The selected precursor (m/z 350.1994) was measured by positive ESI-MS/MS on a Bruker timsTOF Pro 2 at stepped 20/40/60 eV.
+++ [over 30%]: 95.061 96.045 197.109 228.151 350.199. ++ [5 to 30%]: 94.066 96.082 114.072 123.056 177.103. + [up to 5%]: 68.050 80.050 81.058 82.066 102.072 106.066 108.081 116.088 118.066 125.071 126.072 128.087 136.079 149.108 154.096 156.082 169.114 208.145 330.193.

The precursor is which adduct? [M+H]+
Which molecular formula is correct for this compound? C17H24FN5O2
Give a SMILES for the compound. Cc1cc(CN2CC(F)CC2CN(C)C(=O)Cc2cc(C)[nH]n2)on1
